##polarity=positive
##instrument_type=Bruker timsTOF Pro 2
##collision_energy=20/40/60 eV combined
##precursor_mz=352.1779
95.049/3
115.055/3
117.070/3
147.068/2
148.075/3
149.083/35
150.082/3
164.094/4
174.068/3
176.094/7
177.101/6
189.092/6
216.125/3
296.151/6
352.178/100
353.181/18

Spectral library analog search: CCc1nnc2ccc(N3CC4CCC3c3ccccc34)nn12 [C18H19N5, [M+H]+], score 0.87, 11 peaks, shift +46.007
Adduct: [M+H]+
Formula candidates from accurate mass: C19H21N5O2 (+3.1 ppm), C11H22F5N5O2 (+3.6 ppm), C11H25N7O4S (+5.0 ppm), C16H25N5O2S (-6.5 ppm), C16H27F2NO3S (+7.6 ppm); 38 CHNOPSFCl formulas within 10 ppm
Which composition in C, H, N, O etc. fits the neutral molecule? C19H21N5O2
Identify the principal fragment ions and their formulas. 296.151 C16H18N5O+; 189.092 C12H13O2+; 176.094 C8H10N5+; 164.094 C7H10N5+; 149.083 C7H9N4+
Which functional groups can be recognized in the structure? benzene ring; pyrrolidine
What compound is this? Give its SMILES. CCc1nnc2ccc(N3CCCC3c3ccc4c(c3)OCCO4)nn12
Compound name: 2-(2,3-dihydro-1,4-benzodioxin-6-yl)-1-{3-ethyl-[1,2,4]triazolo[4,3-b]pyridazin-6-yl}pyrrolidine
